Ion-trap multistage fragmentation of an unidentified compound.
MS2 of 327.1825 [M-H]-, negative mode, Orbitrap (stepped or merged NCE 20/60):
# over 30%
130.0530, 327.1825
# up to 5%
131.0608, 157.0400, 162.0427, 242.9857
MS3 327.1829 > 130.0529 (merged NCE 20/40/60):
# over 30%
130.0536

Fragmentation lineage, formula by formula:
C18H23N4O2- -(C10H17N2O2)-> C8H6N2-
Formula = C18H24N4O2
Smiles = C1C2C(CCN1CC)OCCN2C(=O)Cc1ccc2cn[nH]c2c1
